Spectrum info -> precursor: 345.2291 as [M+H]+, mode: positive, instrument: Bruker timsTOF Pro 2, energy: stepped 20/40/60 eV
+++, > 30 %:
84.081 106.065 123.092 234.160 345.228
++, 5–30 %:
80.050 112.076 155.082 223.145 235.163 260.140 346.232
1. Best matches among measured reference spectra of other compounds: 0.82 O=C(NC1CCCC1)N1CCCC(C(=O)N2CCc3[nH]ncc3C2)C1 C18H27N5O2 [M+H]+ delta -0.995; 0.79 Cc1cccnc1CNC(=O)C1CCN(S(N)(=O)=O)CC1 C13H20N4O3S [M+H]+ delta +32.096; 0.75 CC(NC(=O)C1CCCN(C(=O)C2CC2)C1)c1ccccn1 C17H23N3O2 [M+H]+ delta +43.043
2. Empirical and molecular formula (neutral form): C19H28N4O2
3. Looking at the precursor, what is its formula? C19H29N4O2+
4. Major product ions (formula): 260.140 C14H18N3O2+, 234.160 C13H20N3O+, 223.145 C12H19N2O2+, 155.082 C7H11N2O2+, 123.092 C7H11N2+, 112.076 C6H10NO+, 106.065 C7H8N+, 84.081 C5H10N+
5. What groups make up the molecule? amide, urea, pyridine, piperidine
6. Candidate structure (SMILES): CC(NC(=O)C1CCCN(C(=O)NC2CCCC2)C1)c1ccncc1
7. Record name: N1-cyclopentyl-N3-[1-(pyridin-4-yl)ethyl]piperidine-1,3-dicarboxamide
